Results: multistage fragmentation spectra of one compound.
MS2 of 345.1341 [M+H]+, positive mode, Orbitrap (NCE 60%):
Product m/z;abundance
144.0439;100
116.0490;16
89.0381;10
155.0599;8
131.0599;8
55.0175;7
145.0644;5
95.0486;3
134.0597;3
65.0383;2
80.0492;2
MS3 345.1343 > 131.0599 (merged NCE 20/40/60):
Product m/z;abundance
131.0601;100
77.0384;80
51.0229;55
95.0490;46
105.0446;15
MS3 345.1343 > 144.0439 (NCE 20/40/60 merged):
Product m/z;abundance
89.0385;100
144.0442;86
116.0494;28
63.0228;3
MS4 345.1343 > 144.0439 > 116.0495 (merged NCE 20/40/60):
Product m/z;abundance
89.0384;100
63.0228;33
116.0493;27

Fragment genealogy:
C20H17N4O2+ -(C12H10N2O2)-> C8H7N2+
C20H17N4O2+ -(C11H11N3O)-> C9H6NO+ -(CO)-> C8H6N+
{"formula": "C20H16N4O2", "smiles": "O=C(c1cc2ccccc2[nH]1)N1CC(c2nc(-c3ccccc3)no2)C1"}
